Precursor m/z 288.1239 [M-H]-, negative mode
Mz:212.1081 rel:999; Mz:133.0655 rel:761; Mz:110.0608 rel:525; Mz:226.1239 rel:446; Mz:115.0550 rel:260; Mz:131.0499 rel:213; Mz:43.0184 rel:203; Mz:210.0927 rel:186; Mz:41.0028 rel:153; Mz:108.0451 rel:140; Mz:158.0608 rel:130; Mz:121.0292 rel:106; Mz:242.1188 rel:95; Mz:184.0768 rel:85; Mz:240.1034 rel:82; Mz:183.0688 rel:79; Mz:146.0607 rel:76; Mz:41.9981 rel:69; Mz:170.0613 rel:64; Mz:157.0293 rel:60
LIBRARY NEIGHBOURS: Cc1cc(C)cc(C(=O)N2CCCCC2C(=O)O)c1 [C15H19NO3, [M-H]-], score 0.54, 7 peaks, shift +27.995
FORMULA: C16H19NO4
SMILES: O=C(O)C1CCCCN1C(=O)c1cccc2c1COCC2
INSTRUMENT: Orbitrap ID-X
COLLISION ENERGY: 60% (normalized)
